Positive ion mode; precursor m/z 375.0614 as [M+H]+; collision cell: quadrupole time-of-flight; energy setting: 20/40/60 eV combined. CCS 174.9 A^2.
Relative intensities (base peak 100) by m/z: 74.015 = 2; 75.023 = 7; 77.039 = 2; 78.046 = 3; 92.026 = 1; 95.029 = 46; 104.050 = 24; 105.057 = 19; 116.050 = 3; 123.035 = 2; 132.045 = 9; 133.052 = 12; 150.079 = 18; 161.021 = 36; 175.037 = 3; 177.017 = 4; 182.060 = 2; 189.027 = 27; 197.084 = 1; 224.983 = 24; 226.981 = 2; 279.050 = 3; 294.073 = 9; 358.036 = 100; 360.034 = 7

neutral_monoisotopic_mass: 374.0548. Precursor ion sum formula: C15H14F3N2O4S+. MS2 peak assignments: 358.036 C15H11F3NO4S+; 224.983 C7H4F3O3S+; 161.021 C7H4F3O+. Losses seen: H3N (ammonia) to 358.036. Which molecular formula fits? C15H13F3N2O4S. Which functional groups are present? amide; aniline nitrogen; sulfonamide; benzene ring; trifluoromethyl. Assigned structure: CN(c1ccccc1C(N)=O)S(=O)(=O)c1ccc(OC(F)(F)F)cc1.
